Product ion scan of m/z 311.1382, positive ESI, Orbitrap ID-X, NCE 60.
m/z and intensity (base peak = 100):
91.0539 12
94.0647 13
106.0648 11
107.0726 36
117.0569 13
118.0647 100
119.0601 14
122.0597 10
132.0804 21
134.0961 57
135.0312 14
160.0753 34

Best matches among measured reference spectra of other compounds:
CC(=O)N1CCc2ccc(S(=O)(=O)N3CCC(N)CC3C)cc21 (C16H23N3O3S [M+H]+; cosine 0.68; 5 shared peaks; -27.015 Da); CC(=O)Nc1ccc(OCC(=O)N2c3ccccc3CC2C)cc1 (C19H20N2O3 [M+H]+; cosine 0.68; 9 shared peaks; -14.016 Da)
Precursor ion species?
[M+H]+
Which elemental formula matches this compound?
C18H18N2O3
Fragment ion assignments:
134.0961 C9H12N+, 118.0647 C8H8N+, 107.0726 C7H9N+
In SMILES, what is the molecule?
N(c1ccc(C)cc1)C1CC(=O)N(c2ccccc2OC)C1=O
